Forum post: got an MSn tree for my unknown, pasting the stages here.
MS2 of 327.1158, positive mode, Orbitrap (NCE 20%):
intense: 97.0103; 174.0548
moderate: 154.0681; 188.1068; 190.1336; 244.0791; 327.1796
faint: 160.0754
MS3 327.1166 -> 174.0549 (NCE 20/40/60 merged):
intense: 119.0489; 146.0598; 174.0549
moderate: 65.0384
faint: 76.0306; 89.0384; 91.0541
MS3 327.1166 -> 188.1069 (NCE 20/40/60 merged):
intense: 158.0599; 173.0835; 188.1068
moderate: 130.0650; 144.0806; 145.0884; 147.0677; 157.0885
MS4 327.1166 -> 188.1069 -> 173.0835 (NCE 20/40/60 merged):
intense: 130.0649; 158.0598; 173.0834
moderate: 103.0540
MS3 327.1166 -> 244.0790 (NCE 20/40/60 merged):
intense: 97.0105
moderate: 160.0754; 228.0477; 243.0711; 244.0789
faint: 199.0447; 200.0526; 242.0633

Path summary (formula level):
C18H19N2O2S+ -(C8H11NS)-> C10H8NO2+
- Fragmented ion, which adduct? [M+H]+
- Formula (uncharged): C18H18N2O2S
- Structure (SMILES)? COc1ccc2cc(C(=O)N(Cc3ccsc3)C3CC3)[nH]c2c1
